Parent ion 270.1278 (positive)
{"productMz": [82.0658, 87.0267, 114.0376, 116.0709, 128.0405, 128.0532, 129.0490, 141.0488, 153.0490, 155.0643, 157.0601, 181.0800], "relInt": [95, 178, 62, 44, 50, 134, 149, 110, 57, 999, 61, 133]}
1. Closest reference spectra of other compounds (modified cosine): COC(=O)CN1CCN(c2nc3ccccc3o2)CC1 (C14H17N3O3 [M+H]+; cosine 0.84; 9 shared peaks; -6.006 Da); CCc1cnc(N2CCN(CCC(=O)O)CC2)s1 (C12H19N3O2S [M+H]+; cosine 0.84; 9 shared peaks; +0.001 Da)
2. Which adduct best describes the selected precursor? [M+H]+
3. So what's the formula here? C12H19N3O2S
4. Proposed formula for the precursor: C12H20N3O2S+
5. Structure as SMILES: COC(=O)CN1CCN(c2nc(C)c(C)s2)CC1
6. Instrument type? Bruker timsTOF Pro 2
7. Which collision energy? 40 eV
8. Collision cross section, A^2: 162.9
